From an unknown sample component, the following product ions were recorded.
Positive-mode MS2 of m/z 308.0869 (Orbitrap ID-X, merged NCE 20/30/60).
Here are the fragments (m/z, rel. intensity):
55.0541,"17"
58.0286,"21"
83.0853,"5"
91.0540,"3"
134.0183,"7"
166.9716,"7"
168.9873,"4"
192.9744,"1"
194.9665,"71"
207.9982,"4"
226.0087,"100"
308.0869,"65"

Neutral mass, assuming [M+H]+: 308.0869 - 1.0073 = 307.0796 Da.
The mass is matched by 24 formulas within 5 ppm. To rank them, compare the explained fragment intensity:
C15H18NO2PS +0.1 ppm, 100%
C8H14ClN7O4 +0.1 ppm, 100%
C16H18ClNOS -0.5 ppm, 100%
C16H18ClNOS and C8H14ClN7O4 tie on the fragments. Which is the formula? C16H18ClNOS (-0.5 ppm, RDBE 8).
Annotated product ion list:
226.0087 C10H9ClNOS+, loss of C6H10
207.9982 C10H7ClNS+, loss of C6H12O
194.9665 C9H4ClOS+, loss of C7H15N
168.9873 C8H6ClS+, loss of C8H13NO
166.9716 C8H4ClS+, loss of C8H15NO
134.0183 C8H6S+, loss of C8H13ClNO
83.0853 C6H11+, loss of C10H8ClNOS
58.0286 C2H4NO+, loss of C14H15ClS
55.0541 C4H7+, loss of C12H12ClNOS
Fragment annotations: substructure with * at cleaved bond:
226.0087 *N(C)C(=O)c1sc2ccccc2c1Cl
194.9665 *C(=O)c1sc2ccccc2c1Cl
168.9873 *c1sc2ccccc2c1Cl
166.9716 *c1sc2ccccc2c1Cl
Result: 3-chloro-N-cyclohexyl-N-methyl-1-benzothiophene-2-carboxamide | C16H18ClNOS | CN(C(=O)c1sc2ccccc2c1Cl)C1CCCCC1
